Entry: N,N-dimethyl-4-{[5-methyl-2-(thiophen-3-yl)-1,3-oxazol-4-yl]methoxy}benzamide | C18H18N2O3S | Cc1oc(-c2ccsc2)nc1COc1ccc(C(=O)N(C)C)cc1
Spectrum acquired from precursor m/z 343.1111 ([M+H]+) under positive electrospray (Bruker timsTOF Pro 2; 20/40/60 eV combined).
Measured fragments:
72.0443/3(C3H6NO+)  93.0336/4(C6H5O+)  110.0062/50  110.9900/3  112.0023/3  121.0288/29(C7H5O2+)
166.0869/27(C9H12NO2+)  178.0331/100(C9H8NOS+)  180.0303/6  343.1113/4(C18H19N2O3S+)
